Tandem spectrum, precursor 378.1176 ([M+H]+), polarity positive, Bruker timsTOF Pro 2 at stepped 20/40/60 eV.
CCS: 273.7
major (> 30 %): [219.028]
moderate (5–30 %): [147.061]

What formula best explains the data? C19H20FNO4S. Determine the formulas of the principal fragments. 219.028 C12H8FOS+. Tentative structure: OC(=O)CN(C(=O)c1cc(-c2ccc(F)cc2)c(C)s1)C1CCOCC1.
